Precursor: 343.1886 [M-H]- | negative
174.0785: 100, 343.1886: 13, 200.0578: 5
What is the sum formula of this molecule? C17H24N6O2
Which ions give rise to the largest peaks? 200.0578 C9H6N5O-; 174.0785 C8H8N5-
Substructure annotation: methoxy, urea, pyridine
2D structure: COCCC1(NC(=O)NCc2nc(-c3ccccn3)n[nH]2)CCCC1
Instrument: Orbitrap ID-X
Collision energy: 20% (normalized)
